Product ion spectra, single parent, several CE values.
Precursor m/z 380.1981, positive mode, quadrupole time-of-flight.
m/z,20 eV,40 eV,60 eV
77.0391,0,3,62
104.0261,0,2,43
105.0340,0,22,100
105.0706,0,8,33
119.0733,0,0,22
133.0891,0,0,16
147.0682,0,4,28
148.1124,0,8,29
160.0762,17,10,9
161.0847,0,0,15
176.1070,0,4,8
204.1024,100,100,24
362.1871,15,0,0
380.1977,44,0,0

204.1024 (C12H14NO2+) rules the low-energy spectrum, and 105.0340 (C7H5O+) rules the high-energy one.
Adduct	[M+H]+
Formula	C22H25N3O3
Smiles	CCN(CC)C(=O)c1ccc(C(=O)NC2CCN(c3ccccc3)C2=O)cc1
Name	N1,N1-diethyl-N4-(2-oxo-1-phenylpyrrolidin-3-yl)benzene-1,4-dicarboxamide
